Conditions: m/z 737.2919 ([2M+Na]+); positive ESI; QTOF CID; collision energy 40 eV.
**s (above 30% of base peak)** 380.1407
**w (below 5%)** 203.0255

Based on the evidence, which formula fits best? C19H23N3O2S
Structure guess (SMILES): O=C(NC(c1nccs1)C1CC1)N1CCC(Oc2ccccc2)CC1
